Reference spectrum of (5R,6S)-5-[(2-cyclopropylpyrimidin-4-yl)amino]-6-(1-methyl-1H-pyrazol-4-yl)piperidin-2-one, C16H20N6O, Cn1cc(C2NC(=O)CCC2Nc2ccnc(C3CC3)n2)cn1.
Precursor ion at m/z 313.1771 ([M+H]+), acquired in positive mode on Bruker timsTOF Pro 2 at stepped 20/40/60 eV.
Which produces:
95.061 7 C5H7N2+
119.061 6 C7H7N2+
124.087 4 C6H10N3+
133.077 3 C8H9N2+
136.087 31 C7H10N3+
178.098 8 C9H12N3O+
215.130 5 C12H15N4+
229.109 3 C12H13N4O+
254.141 6 C14H16N5+
268.156 11 C15H18N5+
296.151 23 C16H18N5O+
313.178 100 C16H21N6O+
Ion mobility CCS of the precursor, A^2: 179.9
